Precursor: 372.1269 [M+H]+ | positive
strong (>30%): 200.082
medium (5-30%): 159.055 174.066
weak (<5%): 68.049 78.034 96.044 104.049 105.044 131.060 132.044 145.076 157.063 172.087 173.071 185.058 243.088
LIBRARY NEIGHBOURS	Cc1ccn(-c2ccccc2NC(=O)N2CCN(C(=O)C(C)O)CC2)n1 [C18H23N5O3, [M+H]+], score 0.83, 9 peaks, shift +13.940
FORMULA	C18H15F2N5O2
SMILES	O=C(NCCn1nc(-c2cccnc2)ccc1=O)Nc1ccc(F)cc1F
INSTRUMENT	Orbitrap ID-X
COLLISION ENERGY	60% (normalized)
